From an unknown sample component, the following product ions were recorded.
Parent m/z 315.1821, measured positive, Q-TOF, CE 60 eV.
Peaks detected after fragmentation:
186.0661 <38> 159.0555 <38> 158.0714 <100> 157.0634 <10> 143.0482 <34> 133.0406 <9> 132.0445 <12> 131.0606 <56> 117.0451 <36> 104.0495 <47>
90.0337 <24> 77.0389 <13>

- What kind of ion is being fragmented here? [M+H]+
- Precursor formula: C17H23N4O2+
- Elemental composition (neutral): C17H22N4O2
- Groups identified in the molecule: amide; pyridine; pyrazole
- What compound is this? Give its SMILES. c1(-c2cnn(C)c2)ncccc1C(=O)NC1CCOC(C)(C)C1
